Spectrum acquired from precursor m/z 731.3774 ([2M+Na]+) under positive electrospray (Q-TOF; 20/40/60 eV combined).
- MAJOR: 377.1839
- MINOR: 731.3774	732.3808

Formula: C21H26N2O3
Fragments: 377.1839 C21H26N2NaO3+
